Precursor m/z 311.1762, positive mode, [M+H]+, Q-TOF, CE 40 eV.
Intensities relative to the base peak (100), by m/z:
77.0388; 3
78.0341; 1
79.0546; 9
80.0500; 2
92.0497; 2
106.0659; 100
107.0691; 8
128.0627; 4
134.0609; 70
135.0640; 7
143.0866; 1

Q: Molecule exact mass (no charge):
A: 310.1681
Q: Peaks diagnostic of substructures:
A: 77.0388 = phenyl
Q: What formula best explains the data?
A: C19H22N2O2
Q: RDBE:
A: 10
Q: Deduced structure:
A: O=C(NCC1CCOC1c1ccccc1)c1cccn1C1CC1
